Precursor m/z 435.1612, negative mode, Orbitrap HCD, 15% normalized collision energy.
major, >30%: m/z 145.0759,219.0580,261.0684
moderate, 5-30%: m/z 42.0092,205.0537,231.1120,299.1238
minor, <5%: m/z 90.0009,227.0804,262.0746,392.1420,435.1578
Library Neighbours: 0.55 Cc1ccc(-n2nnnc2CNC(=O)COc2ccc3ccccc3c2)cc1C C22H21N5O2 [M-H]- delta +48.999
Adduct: [M-H]-
Formula: C22H24N6O2S
Precursor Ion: C22H23N6O2S-
Rdbe: 14
Class: Tetrazoles
Groups: amide; methoxy; thioether; benzene ring; indole
Smiles: CCc1ccccc1-n1nnnc1SCC(=O)NCCc1c[nH]c2cc(OC)ccc12
